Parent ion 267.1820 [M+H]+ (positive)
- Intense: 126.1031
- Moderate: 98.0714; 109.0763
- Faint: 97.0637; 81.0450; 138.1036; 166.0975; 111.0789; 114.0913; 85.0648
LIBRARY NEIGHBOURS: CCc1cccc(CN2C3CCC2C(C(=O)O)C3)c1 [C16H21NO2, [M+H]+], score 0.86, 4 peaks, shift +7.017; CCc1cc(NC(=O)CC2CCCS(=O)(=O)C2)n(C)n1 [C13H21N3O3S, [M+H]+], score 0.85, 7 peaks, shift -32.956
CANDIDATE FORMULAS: C13H22N4O2 (+1.7 ppm), C10H23FN4O3 (-2.6 ppm), C8H23ClN8 (+4.9 ppm), C12H27ClN2O2 (-5.2 ppm), C12H26O6 (+6.7 ppm); 6 CHNOPSFCl formulas within 10 ppm
FORMULA: C13H22N4O2
FRAGMENTS: 126.1031 C6H12N3+, 109.0763 C6H9N2+, 98.0714 C4H8N3+
RDBE: 5
GROUPS: amide, pyrazole
SMILES: CCc1[nH]nc(NC(=O)CNC(=O)C(C)(C)C)c1C
INSTRUMENT: Bruker timsTOF Pro 2
COLLISION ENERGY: 40 eV
CCS: 167.1
